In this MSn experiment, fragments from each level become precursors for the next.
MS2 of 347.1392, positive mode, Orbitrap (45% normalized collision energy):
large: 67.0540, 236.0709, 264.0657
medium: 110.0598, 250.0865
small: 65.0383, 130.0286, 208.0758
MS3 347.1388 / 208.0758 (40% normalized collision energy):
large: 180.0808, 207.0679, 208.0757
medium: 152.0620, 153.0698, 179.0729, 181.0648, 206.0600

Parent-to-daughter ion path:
C21H19N2O3+, minus C7H9NO2 gives C14H10NO+
Ionized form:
[M+H]+
So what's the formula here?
C21H18N2O3
SMILES:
Cc1cc(N2C(=O)c3ccccc3C2=O)ccc1C(=O)N1CC=CCC1
